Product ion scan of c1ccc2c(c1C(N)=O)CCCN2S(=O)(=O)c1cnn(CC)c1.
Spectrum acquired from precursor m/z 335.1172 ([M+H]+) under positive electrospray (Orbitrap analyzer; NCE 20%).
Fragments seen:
[[132.081,3]; [158.060,7]; [159.068,2]; [175.087,3]; [176.095,18]; [318.091,100]]
